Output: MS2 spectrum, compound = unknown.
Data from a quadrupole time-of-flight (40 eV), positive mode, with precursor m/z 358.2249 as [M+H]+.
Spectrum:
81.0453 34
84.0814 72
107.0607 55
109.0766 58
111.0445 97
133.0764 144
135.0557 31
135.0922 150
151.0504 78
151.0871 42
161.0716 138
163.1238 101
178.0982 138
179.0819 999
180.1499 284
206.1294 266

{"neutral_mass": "357.2165", "precursor_ion": "C19H28N5O2+", "fragments": "206.1294 C11H16N3O+; 180.1499 C10H18N3+; 179.0819 C9H11N2O2+", "diagnostic_ions": "84.0814 = tetrahydropyridinium (piperidine type)", "formula": "C19H27N5O2", "rdbe": "9", "groups": "amide; piperidine; imidazole; pyrazole", "smiles": "CCn1nccc1C1CCN(C(=O)C2CCCOC2c2ncc[nH]2)CC1", "name": "4-(1-ethyl-1H-pyrazol-5-yl)-1-[(2R,3R)-2-(1H-imidazol-2-yl)oxane-3-carbonyl]piperidine"}
